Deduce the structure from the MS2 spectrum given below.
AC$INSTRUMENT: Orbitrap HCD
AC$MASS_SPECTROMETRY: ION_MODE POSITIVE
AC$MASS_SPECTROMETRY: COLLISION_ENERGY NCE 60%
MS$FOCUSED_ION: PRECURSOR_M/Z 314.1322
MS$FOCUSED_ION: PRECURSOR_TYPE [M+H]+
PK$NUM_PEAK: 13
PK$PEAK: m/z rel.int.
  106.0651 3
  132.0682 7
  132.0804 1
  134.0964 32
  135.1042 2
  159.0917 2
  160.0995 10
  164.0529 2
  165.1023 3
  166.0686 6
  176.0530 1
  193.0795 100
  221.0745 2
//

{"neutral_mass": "313.1249", "precursor_ion": "C17H20N3OS+", "fragments": "193.0795 C10H13N2S+, 132.0682 C8H8N2+, 106.0651 C7H8N+", "formula": "C17H19N3OS", "rdbe": "10", "groups": "amide, thioether, benzene ring, pyrimidine", "smiles": "n1c(SCC(=O)Nc2ccccc2)nc2c(c1C)CCCC2"}
